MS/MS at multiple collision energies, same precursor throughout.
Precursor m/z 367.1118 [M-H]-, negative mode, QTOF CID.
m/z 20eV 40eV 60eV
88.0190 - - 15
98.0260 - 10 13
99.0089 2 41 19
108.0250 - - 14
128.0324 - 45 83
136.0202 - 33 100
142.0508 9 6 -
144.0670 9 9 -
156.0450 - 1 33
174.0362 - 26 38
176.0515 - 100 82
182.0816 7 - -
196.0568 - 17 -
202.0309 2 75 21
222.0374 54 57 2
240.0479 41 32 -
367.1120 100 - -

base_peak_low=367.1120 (C17H17F2N2O5-); base_peak_high=136.0202 (C7H3FNO-)
Question: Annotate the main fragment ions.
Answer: 222.0374 C11H6F2NO2-; 202.0309 C11H5FNO2-; 176.0515 C10H7FNO-; 174.0362 C10H5FNO-; 156.0450 C10H6NO-; 136.0202 C7H3FNO-; 128.0324 C6H4F2N-; 108.0250 C6H3FN-
Question: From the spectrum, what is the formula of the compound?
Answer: C17H18F2N2O5
Question: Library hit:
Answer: 2-{4-[1-(2,4-difluorophenyl)-5-oxopyrrolidine-3-carbonyl]morpholin-2-yl}acetic acid
Question: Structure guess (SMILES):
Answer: O=C(O)CC1CN(C(=O)C2CC(=O)N(c3ccc(F)cc3F)C2)CCO1
